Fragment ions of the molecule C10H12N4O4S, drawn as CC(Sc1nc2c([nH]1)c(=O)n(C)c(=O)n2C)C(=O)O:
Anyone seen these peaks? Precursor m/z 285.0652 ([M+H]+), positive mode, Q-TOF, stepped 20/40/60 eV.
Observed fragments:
99.001 : 19%
155.015 : 23%
182.039 : 15%
211.028 : 13% C7H7N4O2S+
212.037 : 35%
239.060 : 100% C9H11N4O2S+
267.056 : 60% C10H11N4O3S+
285.066 : 37% C10H13N4O4S+
